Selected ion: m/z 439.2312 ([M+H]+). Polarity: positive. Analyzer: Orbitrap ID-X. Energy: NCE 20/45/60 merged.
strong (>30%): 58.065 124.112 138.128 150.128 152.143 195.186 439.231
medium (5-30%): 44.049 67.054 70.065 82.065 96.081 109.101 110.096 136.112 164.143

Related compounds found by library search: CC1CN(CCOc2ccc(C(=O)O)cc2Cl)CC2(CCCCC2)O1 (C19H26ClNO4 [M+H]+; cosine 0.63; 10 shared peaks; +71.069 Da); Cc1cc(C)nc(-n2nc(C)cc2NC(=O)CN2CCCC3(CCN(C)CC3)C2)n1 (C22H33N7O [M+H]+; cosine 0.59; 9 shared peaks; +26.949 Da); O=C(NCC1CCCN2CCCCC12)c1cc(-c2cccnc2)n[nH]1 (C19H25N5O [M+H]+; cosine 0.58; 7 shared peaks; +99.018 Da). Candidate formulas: C12H27F5N10O2 (+0.1 ppm), C22H37F3OS2 (+0.3 ppm), C18H34F4O7 (-0.3 ppm), C22H29F3N4O2 (-0.8 ppm), C22H41Cl2O2P (+4.1 ppm); 61 CHNOPSFCl formulas within 5 ppm. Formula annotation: C22H29F3N4O2. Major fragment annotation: 195.186 C12H23N2+; 152.143 C10H18N+; 150.128 C10H16N+. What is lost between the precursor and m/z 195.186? C10H7F3N2O2. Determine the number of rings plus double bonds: 9. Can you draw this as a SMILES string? CC(C(=O)N1CC(=O)Nc2cc(C(F)(F)F)ccc21)N1CCCC2(CCN(C)CC2)C1.
